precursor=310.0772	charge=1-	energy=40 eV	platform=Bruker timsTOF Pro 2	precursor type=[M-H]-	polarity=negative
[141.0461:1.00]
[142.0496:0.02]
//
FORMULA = C15H13N5OS
SMILES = c1ccc2c(-c3nnc(SCCn4cccn4)o3)c[nH]c2c1
